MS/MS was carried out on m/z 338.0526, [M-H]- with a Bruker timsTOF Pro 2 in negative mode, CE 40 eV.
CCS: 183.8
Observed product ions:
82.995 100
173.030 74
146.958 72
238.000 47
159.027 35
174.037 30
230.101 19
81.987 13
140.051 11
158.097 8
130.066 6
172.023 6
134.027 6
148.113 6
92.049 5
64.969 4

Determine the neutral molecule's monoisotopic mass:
339.0599
What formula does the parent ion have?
C15H16NO4S2-
Which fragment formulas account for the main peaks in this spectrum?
238.000 C10H8NO2S2-; 174.037 C10H8NS-; 158.097 C11H12N-; 146.958 C4H3O2S2-; 140.051 C10H6N-; 130.066 C9H8N-; 82.995 C4H3S-; 81.987 C4H2S-
Write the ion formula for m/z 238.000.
C10H8NO2S2-
Which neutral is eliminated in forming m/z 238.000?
C5H8O2
Formula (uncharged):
C15H17NO4S2
Unsaturation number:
8
Notes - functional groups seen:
carboxylic acid, aniline nitrogen, sulfonamide, benzene ring, thiophene
Name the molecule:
2-(N-butylthiophene-3-sulfonamido)benzoic acid
What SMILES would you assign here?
CCCCN(c1ccccc1C(=O)O)S(=O)(=O)c1ccsc1
